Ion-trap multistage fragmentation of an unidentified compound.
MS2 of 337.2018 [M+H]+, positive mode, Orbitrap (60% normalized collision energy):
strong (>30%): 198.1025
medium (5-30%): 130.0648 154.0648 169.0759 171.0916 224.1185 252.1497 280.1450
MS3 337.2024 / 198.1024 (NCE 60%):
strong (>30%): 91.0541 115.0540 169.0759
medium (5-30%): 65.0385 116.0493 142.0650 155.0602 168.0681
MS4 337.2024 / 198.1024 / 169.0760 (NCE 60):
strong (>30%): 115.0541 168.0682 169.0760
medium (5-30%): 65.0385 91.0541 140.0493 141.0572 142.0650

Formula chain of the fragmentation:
C20H25N4O+, minus C8H13NO gives C12H12N3+, minus CH3N gives C11H9N2+
Question: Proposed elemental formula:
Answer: C20H24N4O
Question: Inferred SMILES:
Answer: Cc1ccccc1-c1ccc(N2CCC(C(=O)NC3CC3)CC2)nn1
